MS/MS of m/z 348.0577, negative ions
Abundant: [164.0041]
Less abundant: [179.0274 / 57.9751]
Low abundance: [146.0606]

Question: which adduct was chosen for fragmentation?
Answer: [M+Cl]-
Question: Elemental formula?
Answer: C16H15N3O2S
Question: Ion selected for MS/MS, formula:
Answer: C16H15ClN3O2S-
Question: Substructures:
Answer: methoxy; urea; benzene ring; thiazole
Question: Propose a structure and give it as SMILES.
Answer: COc1ccc2nc(NC(=O)Nc3cccc(C)c3)sc2c1
Question: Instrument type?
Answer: Orbitrap ID-X
Question: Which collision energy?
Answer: 60% (normalized)
